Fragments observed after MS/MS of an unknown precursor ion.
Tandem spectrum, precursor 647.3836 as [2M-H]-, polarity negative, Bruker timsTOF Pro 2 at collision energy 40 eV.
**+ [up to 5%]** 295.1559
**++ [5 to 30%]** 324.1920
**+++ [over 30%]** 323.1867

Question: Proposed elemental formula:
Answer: C19H24N4O
Question: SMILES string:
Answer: C1CCC1(C)C(=O)N1CCC(c2cc(-c3ccncc3)[nH]n2)CC1
